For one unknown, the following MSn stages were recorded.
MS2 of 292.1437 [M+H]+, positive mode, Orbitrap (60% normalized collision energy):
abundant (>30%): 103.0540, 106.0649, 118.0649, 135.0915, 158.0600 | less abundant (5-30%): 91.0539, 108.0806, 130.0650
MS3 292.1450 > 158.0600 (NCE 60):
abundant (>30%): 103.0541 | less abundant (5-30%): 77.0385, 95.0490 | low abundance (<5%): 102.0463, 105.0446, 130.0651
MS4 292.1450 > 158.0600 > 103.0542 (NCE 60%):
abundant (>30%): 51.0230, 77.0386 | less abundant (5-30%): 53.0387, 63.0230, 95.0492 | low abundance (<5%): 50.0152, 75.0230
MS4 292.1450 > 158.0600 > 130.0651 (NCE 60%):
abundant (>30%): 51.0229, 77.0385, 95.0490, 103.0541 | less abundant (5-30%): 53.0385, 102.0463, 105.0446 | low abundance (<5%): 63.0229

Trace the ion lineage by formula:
C18H18N3O+ -(C8H10N2)-> C10H8NO+ -(C2HNO)-> C8H7+
C18H18N3O+ -(C8H10N2)-> C10H8NO+ -(CO)-> C9H8N+
FORMULA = C18H17N3O
SMILES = Cc1cccc2cc(C(=O)N3CCc4ncccc4C3)[nH]c12
